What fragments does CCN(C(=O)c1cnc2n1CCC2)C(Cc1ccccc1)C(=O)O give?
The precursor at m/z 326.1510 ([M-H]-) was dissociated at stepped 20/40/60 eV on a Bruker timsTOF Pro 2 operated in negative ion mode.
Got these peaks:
326.1516  1000 <C18H20N3O3->, 91.0560  574 <C7H7->, 178.0984  432 <C9H12N3O->, 107.0618  410 <C6H7N2->, 190.0988  320 <C10H12N3O->, 147.0453  215 <C9H7O2->, 254.1302  126 <C15H16N3O->, 103.0554  49 <C8H7->, 282.1614  23 <C17H20N3O->
CCS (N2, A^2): 176.6
